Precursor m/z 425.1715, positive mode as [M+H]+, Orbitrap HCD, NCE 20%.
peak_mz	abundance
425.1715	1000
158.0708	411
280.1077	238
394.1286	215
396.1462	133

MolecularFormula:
C24H20N6O2
Which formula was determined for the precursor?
C24H21N6O2+
Write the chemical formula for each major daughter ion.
394.1286 C23H16N5O2+; 280.1077 C16H14N3O2+; 158.0708 C9H8N3+
Unsaturation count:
18
Please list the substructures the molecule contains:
amide, benzene ring, pyridine
Which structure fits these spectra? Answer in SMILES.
Cc1ccc(-c2cc(C(=O)NCc3nncn3-c3ccccc3)c3c(C)noc3n2)cc1
